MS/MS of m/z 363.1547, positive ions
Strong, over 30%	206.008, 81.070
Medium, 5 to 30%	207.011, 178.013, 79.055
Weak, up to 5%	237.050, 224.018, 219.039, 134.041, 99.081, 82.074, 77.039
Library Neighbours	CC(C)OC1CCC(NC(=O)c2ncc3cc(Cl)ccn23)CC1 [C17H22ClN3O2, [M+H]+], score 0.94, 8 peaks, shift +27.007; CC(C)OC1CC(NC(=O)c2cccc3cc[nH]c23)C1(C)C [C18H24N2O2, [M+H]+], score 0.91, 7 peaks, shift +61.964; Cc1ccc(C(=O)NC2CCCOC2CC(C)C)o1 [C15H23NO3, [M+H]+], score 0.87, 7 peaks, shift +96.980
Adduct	[M+H]+
Neutral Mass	362.1464
Formula	C19H23FN2O2S
Smiles	s1cc(C(=O)N(C)C2CC(OCC)C2(C)C)nc1-c1ccccc1F
Instrument	Bruker timsTOF Pro 2
Collision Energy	40 eV
Ccs	185.9
